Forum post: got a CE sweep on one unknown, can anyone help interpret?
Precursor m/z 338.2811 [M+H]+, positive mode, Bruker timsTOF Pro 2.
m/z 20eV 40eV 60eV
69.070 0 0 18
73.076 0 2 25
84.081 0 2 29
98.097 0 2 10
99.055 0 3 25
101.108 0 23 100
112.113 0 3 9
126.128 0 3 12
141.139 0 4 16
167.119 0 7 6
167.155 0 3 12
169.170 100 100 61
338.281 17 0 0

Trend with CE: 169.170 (C10H21N2+) dominant early, 101.108 (C5H13N2+) dominant late.
Elemental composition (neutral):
C19H35N3O2
Proposed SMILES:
CC1CC(CCNC(=O)N2CCCN(C3CCCC3)CC2)CCO1
